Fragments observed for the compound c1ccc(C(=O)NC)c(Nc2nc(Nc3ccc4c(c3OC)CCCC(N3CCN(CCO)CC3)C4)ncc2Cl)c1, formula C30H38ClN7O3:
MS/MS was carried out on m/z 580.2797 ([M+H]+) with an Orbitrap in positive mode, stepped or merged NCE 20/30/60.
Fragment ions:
157.0646 4
353.1399 100
368.1272 6
369.1349 6
387.1011 2
419.1272 53
450.1693 39
580.2796 8
